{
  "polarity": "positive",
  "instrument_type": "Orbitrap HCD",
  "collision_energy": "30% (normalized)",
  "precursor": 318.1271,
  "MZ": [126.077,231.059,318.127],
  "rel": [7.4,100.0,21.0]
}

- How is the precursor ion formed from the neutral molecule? [M+H]+
- Formula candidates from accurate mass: C16H19N3O2S (+0.1 ppm), C14H21FNO4P (+1.9 ppm), C11H20ClN7S (+2.8 ppm); 24 CHNOPSFCl formulas within 5 ppm
- Assigned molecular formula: C16H19N3O2S
- Which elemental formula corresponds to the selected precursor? C16H20N3O2S+
- Translate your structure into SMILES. Nc1nc2sc3c(c2cc1C(=O)N1CCOCC1)CCCC3
